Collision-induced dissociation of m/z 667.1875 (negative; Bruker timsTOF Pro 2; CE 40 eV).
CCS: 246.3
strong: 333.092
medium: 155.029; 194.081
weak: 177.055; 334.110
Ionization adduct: [2M-H]-. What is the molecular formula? C16H18N2O4S. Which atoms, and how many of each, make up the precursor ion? C32H35N4O8S2-. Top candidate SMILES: c1cnc(CCC(=O)NC(CC(=O)O)c2ccc(OC)cc2)s1.
